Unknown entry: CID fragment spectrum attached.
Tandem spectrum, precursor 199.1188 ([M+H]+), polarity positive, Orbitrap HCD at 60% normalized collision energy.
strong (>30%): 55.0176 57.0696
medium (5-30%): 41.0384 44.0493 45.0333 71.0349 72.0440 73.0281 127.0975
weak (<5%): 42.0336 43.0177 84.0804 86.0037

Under [M+H]+, neutral M equals 199.1188 - 1.0073 = 198.1115 Da.
Restricting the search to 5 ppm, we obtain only C8H14N4O2 (deviation -0.8 ppm, RDBE 4).
Observed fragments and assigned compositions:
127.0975 C5H11N4+, loss of C3H4O2
73.0281 C3H5O2+, loss of C5H10N4
71.0349 CH3N4+, loss of C7H12O2
57.0696 C4H9+, loss of C4H6N4O2; butyl cation
55.0176 C3H3O+, loss of C5H12N4O
45.0333 C2H5O+, loss of C6H10N4O
43.0177 C2H3O+, loss of C6H12N4O
41.0384 C3H5+, loss of C5H10N4O2
Fragment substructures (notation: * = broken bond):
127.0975 *n1nnnc1C(C)(C)C
73.0281 *C(C)C(=O)O
71.0349 *c1nnnn1*
57.0696 *C(C)(C)C
Name: 2-(5-tert-butyl-1H-1,2,3,4-tetrazol-1-yl)propanoic acid; Formula: C8H14N4O2; SMILES: CC(C(=O)O)n1nnnc1C(C)(C)C
